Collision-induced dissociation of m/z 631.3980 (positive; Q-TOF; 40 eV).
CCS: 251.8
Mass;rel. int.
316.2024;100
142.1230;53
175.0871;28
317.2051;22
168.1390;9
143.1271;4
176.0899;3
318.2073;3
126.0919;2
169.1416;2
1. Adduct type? [2M+H]+
2. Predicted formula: C18H25N3O2
3. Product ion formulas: 316.2024 C18H26N3O2+, 175.0871 C10H11N2O+, 142.1230 C8H16NO+
4. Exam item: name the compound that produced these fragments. 6-{[4-(azepan-1-yl)-4-oxobutan-2-yl]amino}-2,3-dihydro-1H-isoindol-1-one
5. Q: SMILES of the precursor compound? C(=O)(CC(C)Nc1ccc2c(c1)C(=O)NC2)N1CCCCCC1
